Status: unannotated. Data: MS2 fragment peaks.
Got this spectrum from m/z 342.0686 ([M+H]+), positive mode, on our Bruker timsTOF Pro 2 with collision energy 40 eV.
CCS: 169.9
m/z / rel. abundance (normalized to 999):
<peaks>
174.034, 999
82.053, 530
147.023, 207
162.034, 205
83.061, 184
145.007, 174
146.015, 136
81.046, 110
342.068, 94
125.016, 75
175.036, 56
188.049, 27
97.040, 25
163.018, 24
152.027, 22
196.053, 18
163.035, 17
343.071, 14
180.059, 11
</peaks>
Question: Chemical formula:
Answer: C14H16ClN3O3S
Question: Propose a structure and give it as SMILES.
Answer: Cn1cnc(S(=O)(=O)N2CCC(O)C2c2ccc(Cl)cc2)c1
Question: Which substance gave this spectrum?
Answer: rac-(2R,3R)-2-(4-chlorophenyl)-1-[(1-methyl-1H-imidazol-4-yl)sulfonyl]pyrrolidin-3-ol
